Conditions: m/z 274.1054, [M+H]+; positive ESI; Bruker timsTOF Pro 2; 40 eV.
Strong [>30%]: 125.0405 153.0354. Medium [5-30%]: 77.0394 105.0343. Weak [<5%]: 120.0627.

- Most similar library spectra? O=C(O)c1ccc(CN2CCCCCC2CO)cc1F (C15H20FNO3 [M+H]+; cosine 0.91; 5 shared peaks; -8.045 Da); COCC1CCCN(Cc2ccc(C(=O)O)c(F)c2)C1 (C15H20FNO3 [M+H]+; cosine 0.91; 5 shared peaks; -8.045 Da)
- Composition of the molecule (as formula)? C13H14F3NO2
- Key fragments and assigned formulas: 153.0354 C8H6FO2+
- Output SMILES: O=C(O)c1ccc(CN2CCC(F)(F)CC2)cc1F
